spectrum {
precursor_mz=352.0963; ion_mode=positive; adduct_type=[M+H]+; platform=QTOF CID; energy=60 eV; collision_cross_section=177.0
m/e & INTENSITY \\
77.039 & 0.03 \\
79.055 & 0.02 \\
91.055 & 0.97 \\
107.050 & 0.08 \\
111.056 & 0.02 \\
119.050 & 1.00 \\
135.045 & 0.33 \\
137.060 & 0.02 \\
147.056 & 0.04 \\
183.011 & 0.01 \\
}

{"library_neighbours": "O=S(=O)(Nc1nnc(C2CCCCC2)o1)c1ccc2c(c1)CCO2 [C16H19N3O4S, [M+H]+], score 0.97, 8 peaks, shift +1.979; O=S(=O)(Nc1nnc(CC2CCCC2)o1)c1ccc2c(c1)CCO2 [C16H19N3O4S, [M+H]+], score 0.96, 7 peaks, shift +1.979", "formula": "C15H17N3O5S", "precursor_ion": "C15H18N3O5S+", "fragments": "119.050 C8H7O+; 107.050 C7H7O+; 91.055 C7H7+; 77.039 C6H5+", "diagnostic_ions": "91.055 = benzyl/tropylium; 77.039 = phenyl", "smiles": "Cc1nnc(C2CN(S(=O)(=O)c3ccc4c(c3)CCO4)CCO2)o1"}
